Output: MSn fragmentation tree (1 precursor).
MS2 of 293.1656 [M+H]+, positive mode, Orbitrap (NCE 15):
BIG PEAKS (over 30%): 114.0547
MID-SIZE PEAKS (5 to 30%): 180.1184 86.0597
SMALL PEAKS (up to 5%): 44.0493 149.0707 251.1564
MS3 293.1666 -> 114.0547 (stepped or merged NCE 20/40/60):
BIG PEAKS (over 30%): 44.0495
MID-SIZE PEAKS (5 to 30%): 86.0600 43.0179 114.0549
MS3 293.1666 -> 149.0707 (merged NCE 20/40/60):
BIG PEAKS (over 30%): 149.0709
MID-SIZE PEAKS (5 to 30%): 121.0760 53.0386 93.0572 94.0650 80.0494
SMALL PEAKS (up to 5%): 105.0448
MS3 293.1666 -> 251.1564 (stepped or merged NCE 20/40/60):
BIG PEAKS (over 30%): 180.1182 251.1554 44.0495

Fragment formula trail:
C16H22FN2O2+ -(C11H14FN)-> C5H8NO2+
C16H22FN2O2+ -(C8H13FO)-> C8H9N2O+
C16H22FN2O2+ -(C2H2O)-> C14H20FN2O+
Which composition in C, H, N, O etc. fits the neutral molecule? C16H21FN2O2. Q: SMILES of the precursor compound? CC(=O)N(C)CC(=O)N1CCCC1Cc1cccc(F)c1.
